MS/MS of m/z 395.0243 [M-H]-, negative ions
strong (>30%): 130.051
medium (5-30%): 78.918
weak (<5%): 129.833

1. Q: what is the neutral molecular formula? C16H17BrN2O5
2. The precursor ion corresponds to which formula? C16H16BrN2O5-
3. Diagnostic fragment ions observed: 78.918 = bromide
4. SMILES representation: O=C(O)C1CN(C(=O)C2CCN(c3ccccc3Br)C2=O)CCO1
5. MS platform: Bruker timsTOF Pro 2
6. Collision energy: 60 eV
7. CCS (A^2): 178.9
